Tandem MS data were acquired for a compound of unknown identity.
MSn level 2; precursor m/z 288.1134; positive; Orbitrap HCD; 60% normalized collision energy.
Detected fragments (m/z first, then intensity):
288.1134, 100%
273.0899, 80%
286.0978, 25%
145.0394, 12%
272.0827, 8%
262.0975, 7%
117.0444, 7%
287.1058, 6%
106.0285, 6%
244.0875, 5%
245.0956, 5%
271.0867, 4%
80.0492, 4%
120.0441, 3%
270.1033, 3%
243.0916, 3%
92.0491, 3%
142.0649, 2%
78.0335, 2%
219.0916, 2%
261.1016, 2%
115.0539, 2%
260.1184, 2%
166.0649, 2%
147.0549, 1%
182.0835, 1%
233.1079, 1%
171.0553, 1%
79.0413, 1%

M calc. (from [M+H]+): 288.1134 - 1.0073 = 287.1061 Da
Searched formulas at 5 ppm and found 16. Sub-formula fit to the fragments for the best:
C10H15ClFN7 -0.1 ppm, 88%
C18H13N3O +0.9 ppm, 100%
C8H11F2N9O +2.3 ppm, 100%
C15H14FN3O2 -3.1 ppm, 97%
Result: C18H13N3O (+0.9 ppm, RDBE 14). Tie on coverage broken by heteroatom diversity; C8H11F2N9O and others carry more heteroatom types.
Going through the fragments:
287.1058 C18H13N3O+, loss of H
273.0899 C17H11N3O+, loss of CH3
272.0827 C17H10N3O+, loss of CH4
271.0867 C18H11N2O+, loss of ammonia (H3N)
262.0975 C16H12N3O+, loss of acetylene (C2H2)
244.0875 C16H10N3+, loss of C2H4O
145.0394 C8H5N2O+, loss of C10H9N
117.0444 C7H5N2+, loss of C11H9NO
Structural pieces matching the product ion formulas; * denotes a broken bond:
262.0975 *c1c(-c2cc3ccncc3c(=O)n2*)[nH]c2ccccc12
145.0394 *c1cc2ccncc2c(=O)n1*
Molecule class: Organoheterocyclic compounds / Indoles and derivatives
The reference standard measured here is Parvine, C18H13N3O, O=c1c2cnccc2cc2n1CCc1c-2[nH]c2ccccc12.
